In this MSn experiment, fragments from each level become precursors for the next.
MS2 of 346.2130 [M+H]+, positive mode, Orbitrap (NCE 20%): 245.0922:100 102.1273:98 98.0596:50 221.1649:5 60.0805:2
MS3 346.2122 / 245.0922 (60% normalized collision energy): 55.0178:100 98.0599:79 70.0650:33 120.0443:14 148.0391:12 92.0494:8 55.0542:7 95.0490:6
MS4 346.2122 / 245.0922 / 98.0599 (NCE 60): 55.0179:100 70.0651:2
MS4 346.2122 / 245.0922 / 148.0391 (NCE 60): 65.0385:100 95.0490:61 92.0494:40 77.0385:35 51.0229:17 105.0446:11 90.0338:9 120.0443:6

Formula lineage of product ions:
C19H28N3O3+, minus C6H15N gives C13H13N2O3+, minus C8H5NO2 gives C5H8NO+
C19H28N3O3+, minus C6H15N gives C13H13N2O3+, minus C5H7NO gives C8H6NO2+
{"formula": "C19H27N3O3", "smiles": "CCCN(C(=O)c1ccccc1NC(=O)C1CCCC(=O)N1)C(C)C"}
